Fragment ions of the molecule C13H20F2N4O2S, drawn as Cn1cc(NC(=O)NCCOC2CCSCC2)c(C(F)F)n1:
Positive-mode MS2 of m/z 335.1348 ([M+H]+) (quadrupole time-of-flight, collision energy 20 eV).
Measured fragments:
Moderate	194.0491	236.0576	335.1353
Major	101.0424	148.0694	195.0884	197.0843	215.0953	217.0902	235.1018	295.1231	315.1270
CCS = 177.7
